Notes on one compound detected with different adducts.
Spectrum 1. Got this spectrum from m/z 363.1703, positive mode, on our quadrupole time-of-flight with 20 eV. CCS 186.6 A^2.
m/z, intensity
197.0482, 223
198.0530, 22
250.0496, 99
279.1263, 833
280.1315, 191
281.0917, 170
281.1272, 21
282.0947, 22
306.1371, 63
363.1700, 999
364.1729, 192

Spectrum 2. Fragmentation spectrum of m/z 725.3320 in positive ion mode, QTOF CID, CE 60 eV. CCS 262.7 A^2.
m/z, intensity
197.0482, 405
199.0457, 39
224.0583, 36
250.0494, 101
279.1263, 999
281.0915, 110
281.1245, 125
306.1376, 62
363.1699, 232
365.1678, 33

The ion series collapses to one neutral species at 362.1630 from 363.1703 as [M+H]+, 362.1624 from 725.3320 as [2M+H]+.
- Neutral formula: C17H23ClN6O
- Annotated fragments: from the [2M+H]+ precursor, 363.1699 C17H24ClN6O+; 281.0915 C11H14ClN6O+; 279.1263 C15H20ClN2O+; 250.0494 C10H9ClN5O+; 197.0482 C9H10ClN2O+
- What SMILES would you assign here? C1CCCC(N(C)C(=O)c2ccc(NCc3nnnn3C)cc2Cl)C1
